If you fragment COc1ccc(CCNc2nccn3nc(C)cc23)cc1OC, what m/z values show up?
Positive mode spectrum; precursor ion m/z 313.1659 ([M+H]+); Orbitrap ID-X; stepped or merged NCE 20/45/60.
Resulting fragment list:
{79.0541, 9%}, {91.0542, 2%}, {103.0541, 7%}, {105.0698, 18%}, {107.0490, 4%}, {118.0412, 4%}, {119.0491, 3%}, {120.0568, 4%}, {121.0647, 6%}, {122.0724, 2%}, {133.0648, 11%}, {134.0725, 12%}, {135.0441, 10%}, {135.0804, 4%}, {150.0676, 42%}, {165.0910, 83%}, {313.1657, 100%}
